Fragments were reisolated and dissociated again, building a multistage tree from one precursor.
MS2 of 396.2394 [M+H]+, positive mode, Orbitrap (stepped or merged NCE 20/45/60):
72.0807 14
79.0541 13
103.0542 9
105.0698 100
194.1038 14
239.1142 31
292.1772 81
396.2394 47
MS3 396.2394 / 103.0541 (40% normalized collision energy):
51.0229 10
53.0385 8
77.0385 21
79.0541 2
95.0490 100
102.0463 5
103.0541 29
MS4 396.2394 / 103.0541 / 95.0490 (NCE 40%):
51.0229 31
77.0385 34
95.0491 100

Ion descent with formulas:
C22H30N5O2+, minus C14H23N5O2 gives C8H7+
{"formula": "C22H29N5O2", "smiles": "O=C(c1nnc(N2CCC3(CCOC3)C2)n1CCc1ccccc1)N1CCCC1"}
